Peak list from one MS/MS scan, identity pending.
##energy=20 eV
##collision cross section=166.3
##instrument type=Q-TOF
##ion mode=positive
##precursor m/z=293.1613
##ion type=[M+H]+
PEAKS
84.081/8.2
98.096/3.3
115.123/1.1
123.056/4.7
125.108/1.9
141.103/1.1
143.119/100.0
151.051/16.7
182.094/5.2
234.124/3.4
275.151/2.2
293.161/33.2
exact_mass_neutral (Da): 292.1535. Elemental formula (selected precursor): C14H21N4O3+. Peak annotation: 234.124 C12H16N3O2+, 182.094 C8H12N3O2+, 151.051 C7H7N2O2+, 143.119 C7H15N2O+, 123.056 C6H7N2O+, 98.096 C6H12N+, 84.081 C5H10N+. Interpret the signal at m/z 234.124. C12H16N3O2+. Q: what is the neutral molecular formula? C14H20N4O3. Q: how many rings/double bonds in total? 7. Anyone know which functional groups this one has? amide, lactam. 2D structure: Cc1nc(C(=O)N(C)C2CCCCNC2=O)c(=O)[nH]c1C. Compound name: N,5,6-trimethyl-3-oxo-N-(2-oxoazepan-3-yl)-3,4-dihydropyrazine-2-carboxamide.
